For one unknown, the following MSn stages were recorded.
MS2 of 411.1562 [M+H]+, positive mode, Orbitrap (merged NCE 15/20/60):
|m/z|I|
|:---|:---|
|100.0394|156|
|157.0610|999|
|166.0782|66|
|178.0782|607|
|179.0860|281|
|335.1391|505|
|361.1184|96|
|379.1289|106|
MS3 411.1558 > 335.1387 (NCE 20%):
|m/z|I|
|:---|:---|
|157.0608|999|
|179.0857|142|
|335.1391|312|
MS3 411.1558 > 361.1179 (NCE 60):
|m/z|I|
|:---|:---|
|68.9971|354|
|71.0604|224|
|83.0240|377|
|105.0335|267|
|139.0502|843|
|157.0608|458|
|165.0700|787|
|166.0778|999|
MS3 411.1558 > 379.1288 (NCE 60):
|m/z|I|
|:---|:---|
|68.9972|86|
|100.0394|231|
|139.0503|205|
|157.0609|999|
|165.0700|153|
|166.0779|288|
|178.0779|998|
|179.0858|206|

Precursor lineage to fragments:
C22H23N2O6+ -(C2H4O3)-> C20H19N2O3+
C22H23N2O6+ -(CH6O2)-> C21H17N2O4+
C22H23N2O6+ -(CH4O)-> C21H19N2O5+
Which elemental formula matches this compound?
C22H22N2O6
State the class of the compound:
Benzene and substituted derivatives / Diphenylmethanes
Common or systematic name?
Darusentan
Give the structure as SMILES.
n1c(OC)cc(OC)nc1OC(C(=O)O)C(OC)(c1ccccc1)c1ccccc1
